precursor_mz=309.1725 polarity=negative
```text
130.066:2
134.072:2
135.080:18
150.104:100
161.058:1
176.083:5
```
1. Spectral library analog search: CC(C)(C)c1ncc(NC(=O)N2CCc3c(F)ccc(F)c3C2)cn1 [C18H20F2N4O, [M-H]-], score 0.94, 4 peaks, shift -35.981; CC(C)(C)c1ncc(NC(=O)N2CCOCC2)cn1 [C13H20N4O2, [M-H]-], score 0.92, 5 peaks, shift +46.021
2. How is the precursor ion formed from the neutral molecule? [M-H]-
3. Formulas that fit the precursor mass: C15H31FOS2 (-0.8 ppm), C18H22N4O (+1.3 ppm), C11H19FN10 (+6.3 ppm); 23 CHNOPSFCl formulas within 10 ppm
4. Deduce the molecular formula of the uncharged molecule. C18H22N4O
5. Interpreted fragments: 176.083 C9H10N3O-, 150.104 C8H12N3-
6. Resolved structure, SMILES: CC(C)(C)c1ncc(NC(=O)N2CCc3ccccc3C2)cn1
7. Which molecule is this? N-(2-tert-butylpyrimidin-5-yl)-1,2,3,4-tetrahydroisoquinoline-2-carboxamide
8. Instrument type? Bruker timsTOF Pro 2
9. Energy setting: 40 eV
10. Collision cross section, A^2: 186.9
